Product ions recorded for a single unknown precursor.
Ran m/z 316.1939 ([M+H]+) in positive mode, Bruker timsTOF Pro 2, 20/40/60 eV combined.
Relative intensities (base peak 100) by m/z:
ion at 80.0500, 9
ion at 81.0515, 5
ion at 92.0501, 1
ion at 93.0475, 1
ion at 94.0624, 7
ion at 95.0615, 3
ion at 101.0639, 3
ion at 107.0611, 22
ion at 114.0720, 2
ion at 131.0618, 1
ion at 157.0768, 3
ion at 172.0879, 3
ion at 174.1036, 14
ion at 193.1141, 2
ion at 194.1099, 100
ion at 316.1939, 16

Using [M+H]+, the arithmetic 316.1939 - 1.0073 gives 315.1866 Da for M.
Only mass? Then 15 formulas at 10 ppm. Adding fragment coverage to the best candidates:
C14H23F2N5O -1.4 ppm, 85%
C17H22FN5 +2.2 ppm, 93%
C16H27ClFN3 -3.6 ppm, 23%
C9H26FN7O2S +4.3 ppm, 69%
C14H26FN5S -8.5 ppm, 81%
With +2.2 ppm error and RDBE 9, C17H22FN5 fits the fragments better than the alternatives.
My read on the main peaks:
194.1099 C10H13FN3+, loss of C7H10N2
174.1036 C10H12N3+, loss of C7H11FN2
107.0611 C6H7N2+, loss of C11H16FN3
80.0500 C5H6N+, loss of C12H17FN4
Interpreted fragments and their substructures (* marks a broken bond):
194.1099 *CC1CC(F)CN1Cc1ncccn1
174.1036 *CC1CC(*)CN1Cc1ncccn1
107.0611 *N(*)Cc1cccnc1
80.0500 *c1cccnc1
With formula C17H22FN5, the structure that explains the spectrum is N(C)(Cc1cccnc1)CC1CC(F)CN1Cc1ncccn1.
